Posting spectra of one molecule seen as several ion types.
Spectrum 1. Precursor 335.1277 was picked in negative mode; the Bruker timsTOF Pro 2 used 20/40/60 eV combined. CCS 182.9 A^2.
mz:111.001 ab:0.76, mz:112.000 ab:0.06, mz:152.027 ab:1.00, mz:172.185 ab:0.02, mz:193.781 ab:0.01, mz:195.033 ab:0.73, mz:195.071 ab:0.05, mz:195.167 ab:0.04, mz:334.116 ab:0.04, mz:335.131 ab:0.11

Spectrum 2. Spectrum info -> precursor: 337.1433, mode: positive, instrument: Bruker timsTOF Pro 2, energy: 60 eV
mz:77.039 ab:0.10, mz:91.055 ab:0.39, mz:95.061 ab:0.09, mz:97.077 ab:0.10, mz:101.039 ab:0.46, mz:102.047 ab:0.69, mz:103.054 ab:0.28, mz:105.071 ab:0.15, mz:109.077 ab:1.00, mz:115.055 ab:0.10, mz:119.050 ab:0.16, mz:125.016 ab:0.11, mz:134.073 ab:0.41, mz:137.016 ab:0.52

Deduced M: 336.1350 from 335.1277 as [M-H]-, 336.1360 from 337.1433 as [M+H]+.
formula	C16H21ClN4O2
fragments	from the [M+H]+ precursor, 137.016 C8H6Cl+; 109.077 C6H9N2+; 102.047 C8H6+; 101.039 C8H5+; 91.055 C7H7+
smiles	COCC(NC(=O)NCCc1ccnn1C)c1ccc(Cl)cc1
